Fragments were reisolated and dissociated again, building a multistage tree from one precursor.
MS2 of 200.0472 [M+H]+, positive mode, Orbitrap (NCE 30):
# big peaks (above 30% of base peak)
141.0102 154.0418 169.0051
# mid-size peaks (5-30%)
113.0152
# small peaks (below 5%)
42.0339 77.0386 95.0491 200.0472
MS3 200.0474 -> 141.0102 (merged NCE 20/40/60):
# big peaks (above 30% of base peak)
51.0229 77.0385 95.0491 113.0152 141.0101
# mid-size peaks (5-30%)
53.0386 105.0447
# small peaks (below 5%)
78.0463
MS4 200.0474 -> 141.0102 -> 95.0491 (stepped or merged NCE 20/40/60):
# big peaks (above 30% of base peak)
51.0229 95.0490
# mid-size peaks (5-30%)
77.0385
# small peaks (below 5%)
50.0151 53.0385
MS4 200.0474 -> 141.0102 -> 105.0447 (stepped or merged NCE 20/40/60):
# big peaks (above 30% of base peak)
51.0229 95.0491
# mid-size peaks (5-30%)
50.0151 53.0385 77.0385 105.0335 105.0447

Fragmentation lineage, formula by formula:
C9H11ClNO2+ -(C2H5NO)-> C7H6ClO+
- Anyone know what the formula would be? C9H10ClNO2
- Which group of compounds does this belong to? Organic acids and derivatives > Carboxylic acids and derivatives
- Best-matching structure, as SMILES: CNC(C(=O)O)c1ccccc1Cl
